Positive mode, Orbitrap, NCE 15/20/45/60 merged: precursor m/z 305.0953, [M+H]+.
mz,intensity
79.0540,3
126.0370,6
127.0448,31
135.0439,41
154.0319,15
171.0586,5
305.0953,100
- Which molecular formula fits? C15H16N2O3S
- Write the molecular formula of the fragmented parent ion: C15H17N2O3S+
- Formula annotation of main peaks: 154.0319 C7H8NOS+; 135.0439 C8H7O2+; 127.0448 C6H9NS+
- Translate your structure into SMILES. Cc1nc(C)c(CC(=O)NCc2ccc3c(c2)OCO3)s1
